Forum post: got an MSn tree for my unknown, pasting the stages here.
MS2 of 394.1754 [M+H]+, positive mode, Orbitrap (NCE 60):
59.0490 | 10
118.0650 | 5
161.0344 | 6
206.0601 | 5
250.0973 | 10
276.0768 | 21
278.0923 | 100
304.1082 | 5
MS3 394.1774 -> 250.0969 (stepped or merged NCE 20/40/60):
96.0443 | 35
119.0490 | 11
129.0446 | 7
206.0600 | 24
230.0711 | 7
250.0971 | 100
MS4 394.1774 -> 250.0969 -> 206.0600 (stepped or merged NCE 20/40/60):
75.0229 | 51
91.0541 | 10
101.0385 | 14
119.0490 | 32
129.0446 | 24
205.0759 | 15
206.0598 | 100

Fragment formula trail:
C22H24N3O4+ -(C7H12O3)-> C15H12N3O+ -(CH4N2)-> C14H8NO+
1. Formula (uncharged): C22H23N3O4
2. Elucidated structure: C#Cc1cccc(Nc2ncnc3cc(OCCOC)c(OCCOC)cc23)c1
3. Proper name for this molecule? Erlotinib
